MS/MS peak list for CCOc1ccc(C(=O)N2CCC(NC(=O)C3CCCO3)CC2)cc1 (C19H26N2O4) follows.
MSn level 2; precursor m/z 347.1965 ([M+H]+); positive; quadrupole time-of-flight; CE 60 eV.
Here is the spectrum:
strong (>30%): 121.029 [C7H5O2+] 93.034 [C6H5O+]
medium (5-30%): 65.039 [C5H5+] 149.060 [C9H9O2+]
CCS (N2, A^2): 190.8
